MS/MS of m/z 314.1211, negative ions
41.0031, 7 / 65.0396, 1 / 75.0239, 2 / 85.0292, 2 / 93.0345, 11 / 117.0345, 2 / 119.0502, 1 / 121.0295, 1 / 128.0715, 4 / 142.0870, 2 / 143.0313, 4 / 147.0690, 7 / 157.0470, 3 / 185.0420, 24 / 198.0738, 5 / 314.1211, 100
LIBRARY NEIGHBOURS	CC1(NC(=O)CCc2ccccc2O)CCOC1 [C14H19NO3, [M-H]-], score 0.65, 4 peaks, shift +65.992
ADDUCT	[M-H]-
FORMULA	C15H19F2NO4
FRAGMENTS	185.0420 C9H7F2O2-; 147.0690 C9H9NO-; 93.0345 C6H5O-
SMILES	O=C(O)CCCN1CCOC(c2ccc(OC(F)F)cc2)C1
INSTRUMENT	Orbitrap ID-X, MSn scans merged into one pseudo-MS2
COLLISION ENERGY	NCE 20/40/45/60 merged
